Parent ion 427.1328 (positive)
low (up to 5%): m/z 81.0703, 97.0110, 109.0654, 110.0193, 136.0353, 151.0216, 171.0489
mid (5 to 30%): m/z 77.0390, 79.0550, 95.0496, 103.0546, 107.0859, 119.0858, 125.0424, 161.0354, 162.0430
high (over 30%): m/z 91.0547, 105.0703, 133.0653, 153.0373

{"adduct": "[M+H]+", "formula": "C22H22N2O5S", "fragments": "162.0430 C8H6N2O2+; 153.0373 C8H9OS+; 125.0424 C7H9S+; 107.0859 C8H11+; 105.0703 C8H9+; 95.0496 C6H7O+; 91.0547 C7H7+; 79.0550 C6H7+", "diagnostic_ions": "77.0390 = phenyl", "groups": "sulfone; benzene ring", "smiles": "Cc1ccc(S(=O)(=O)C2(c3nc(-c4ccc5c(c4)OCO5)no3)CCCC2)cc1C", "instrument": "Bruker timsTOF Pro 2", "collision_energy": "60 eV", "ccs": "201.2"}
